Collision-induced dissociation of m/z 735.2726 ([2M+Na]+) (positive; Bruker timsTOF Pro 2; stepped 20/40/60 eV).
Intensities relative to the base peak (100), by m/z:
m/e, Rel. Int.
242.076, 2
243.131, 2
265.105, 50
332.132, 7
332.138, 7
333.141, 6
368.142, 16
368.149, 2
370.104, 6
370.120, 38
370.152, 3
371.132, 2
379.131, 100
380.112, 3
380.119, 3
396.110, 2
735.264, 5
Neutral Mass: 356.1419
Formula: C17H20N6OS
Smiles: Cc1csc(NC(=O)Cc2c(C)nn(-c3nc(C)cc(C)n3)c2C)n1
